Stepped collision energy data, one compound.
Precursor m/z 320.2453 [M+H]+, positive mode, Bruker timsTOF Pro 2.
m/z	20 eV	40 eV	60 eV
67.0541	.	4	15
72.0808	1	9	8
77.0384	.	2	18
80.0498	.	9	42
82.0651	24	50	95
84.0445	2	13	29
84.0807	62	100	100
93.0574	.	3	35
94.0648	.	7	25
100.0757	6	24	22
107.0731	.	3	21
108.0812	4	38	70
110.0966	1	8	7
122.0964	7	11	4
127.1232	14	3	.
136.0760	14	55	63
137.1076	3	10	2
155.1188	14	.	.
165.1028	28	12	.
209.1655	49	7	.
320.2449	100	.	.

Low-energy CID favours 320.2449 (C17H30N5O+), whereas high-energy CID favours 84.0807 (C5H10N+).
1. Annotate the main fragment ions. 136.0760 C8H10NO+, 122.0964 C8H12N+, 108.0812 C7H10N+, 107.0731 C7H9N+, 100.0757 C5H10NO+, 94.0648 C6H8N+, 93.0574 C6H7N+, 84.0807 C5H10N+
2. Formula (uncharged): C17H29N5O
3. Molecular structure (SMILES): Cc1c(C(=O)NCC2CCCC(C)C2)nnn1C1CCNCC1
